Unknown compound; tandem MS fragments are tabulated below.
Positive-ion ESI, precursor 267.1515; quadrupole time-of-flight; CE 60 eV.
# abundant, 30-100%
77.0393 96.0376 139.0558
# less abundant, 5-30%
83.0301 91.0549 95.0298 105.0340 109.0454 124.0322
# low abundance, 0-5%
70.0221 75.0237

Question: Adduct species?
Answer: [M+H]+
Question: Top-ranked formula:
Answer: C14H19FN2O2
Question: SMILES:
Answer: COc1ccc(CNC2CCCCNC2=O)cc1F
